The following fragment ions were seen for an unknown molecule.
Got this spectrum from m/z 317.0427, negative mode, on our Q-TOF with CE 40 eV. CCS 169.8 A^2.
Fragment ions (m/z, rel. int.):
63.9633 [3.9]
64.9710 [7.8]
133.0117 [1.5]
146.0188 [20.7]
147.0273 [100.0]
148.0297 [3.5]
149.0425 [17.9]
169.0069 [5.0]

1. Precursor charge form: [M-H]-
2. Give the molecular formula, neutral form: C15H14N2O2S2
3. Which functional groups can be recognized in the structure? sulfonamide; benzene ring; pyridine; thiophene
4. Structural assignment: Cc1sc2ccccc2c1S(=O)(=O)NCc1ccccn1
